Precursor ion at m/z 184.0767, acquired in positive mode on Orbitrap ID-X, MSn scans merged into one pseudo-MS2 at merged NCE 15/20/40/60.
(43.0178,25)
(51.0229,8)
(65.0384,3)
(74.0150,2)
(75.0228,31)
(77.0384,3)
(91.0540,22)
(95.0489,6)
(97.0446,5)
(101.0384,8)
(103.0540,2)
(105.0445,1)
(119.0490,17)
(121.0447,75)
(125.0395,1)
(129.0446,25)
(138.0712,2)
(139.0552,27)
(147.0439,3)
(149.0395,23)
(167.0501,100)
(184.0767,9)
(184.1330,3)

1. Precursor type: [M+H]+
2. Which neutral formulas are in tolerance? C9H10FNO2 (-0.7 ppm), C4H11ClFN5 (+3.9 ppm)
3. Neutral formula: C9H10FNO2
4. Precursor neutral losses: H3N (ammonia) to 167.0501
5. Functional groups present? carboxylic acid; primary amine; benzene ring; aryl fluoride
6. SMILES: CC(N)(C(=O)O)c1ccccc1F
